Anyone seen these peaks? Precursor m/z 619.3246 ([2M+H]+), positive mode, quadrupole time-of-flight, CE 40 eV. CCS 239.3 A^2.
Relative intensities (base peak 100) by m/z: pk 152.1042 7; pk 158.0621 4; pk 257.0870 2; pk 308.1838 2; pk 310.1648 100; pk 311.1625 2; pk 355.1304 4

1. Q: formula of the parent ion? C34H39N10O2+
2. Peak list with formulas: 310.1648 C17H20N5O+
3. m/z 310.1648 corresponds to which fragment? C17H20N5O+
4. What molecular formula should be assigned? C17H19N5O
5. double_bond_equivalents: 11
6. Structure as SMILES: CCc1nnc2n1CCN(Cc1ncc(-c3ccccc3)o1)C2
